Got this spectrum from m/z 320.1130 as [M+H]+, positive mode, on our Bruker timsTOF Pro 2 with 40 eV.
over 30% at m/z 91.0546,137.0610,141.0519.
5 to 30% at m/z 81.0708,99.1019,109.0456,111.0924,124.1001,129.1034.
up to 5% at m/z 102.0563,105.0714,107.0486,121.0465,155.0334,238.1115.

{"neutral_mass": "319.1054", "precursor_ion": "C14H20F2NO3S+", "fragments": "141.0519 C8H7F2+; 91.0546 C7H7+; 81.0708 C6H9+", "diagnostic_ions": "91.0546 = benzyl/tropylium", "formula": "C14H19F2NO3S", "rdbe": "5", "groups": "alcohol, sulfonamide, benzene ring", "smiles": "O=S(=O)(Cc1ccc(C(F)F)cc1)NC1CCCCC1O", "name": "1-[4-(difluoromethyl)phenyl]-N-[(1R,2R)-2-hydroxycyclohexyl]methanesulfonamide"}
